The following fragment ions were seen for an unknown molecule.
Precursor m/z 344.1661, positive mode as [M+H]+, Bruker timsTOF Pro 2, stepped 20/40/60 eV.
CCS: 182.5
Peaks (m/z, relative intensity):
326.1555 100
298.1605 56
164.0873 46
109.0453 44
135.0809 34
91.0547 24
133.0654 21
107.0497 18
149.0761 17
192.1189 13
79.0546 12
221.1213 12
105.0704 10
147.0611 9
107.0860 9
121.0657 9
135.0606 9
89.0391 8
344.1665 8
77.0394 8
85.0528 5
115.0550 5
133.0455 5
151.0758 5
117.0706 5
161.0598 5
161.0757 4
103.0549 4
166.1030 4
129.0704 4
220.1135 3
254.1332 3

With [M+H]+ as the ion type, we get M = 344.1661 - 1.0073 = 343.1588.
Against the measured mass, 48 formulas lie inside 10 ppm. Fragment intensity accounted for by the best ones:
C13H22FN7OS -0.7 ppm, 100%
C20H22FNO3 +1.3 ppm, 100%
C14H23FN5O2P +4.3 ppm, 100%
C13H19F2N7O2 +5.8 ppm, 100%
Tied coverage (C20H22FNO3 / C13H19F2N7O2). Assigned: C20H22FNO3 | +1.3 ppm | RDBE 10
The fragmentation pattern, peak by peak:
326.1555 C20H21FNO2+, loss of water (H2O)
298.1605 C19H21FNO+, loss of CH2O2
192.1189 C12H15FN+, loss of C8H8O3
164.0873 C10H11FN+, loss of C10H12O3
149.0761 C10H10F+, loss of C10H13NO3
135.0809 C9H11O+, loss of C11H12FNO2
109.0453 C7H6F+, loss of C13H17NO3; fluorobenzyl
107.0497 C7H7O+, loss of C13H16FNO2
91.0547 C7H7+, loss of C13H16FNO3; benzyl/tropylium
Everything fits CC(Oc1cccc(CO)c1)C(=O)N1CC(Cc2ccccc2F)C1, a C20H22FNO3 molecule.
